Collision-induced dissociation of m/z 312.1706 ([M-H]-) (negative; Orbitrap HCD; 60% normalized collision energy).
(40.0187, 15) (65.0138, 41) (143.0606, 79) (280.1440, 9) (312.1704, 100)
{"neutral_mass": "313.1790", "candidate_formulas": "C11H28FN5S2 (+2.7 ppm), C12H28ClN3O4 (+3.3 ppm), C18H23N3O2 (-3.7 ppm), C9H25FN7O2P (-4.0 ppm), C16H22F3N3 (+4.1 ppm); 14 CHNOPSFCl formulas within 5 ppm", "formula": "C18H23N3O2", "smiles": "COCCC1CCN(C(=O)c2cc(-c3ccccc3)n[nH]2)CC1", "name": "4-(2-METHOXYETHYL)-1-(3-PHENYL-1H-PYRAZOLE-5-CARBONYL)PIPERIDINE"}
